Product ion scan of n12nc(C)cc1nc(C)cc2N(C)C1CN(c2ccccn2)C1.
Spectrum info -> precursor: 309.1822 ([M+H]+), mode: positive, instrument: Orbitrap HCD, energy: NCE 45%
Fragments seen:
133.0760:999[C8H9N2+] 215.1295:300[C12H15N4+] 96.0443:259 162.1027:202[C9H12N3+] 177.1136:192[C9H13N4+] 105.0447:152[C6H5N2+] 131.0604:90[C8H7N2+] 135.0917:76[C8H11N2+]
